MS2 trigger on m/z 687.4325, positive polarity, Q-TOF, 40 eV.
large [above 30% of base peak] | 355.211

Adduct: [2M+Na]+
Formula: C18H28N4O2
Precursor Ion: C36H56N8NaO4+
Fragments: 355.211 C18H28N4NaO2+
Rdbe: 7
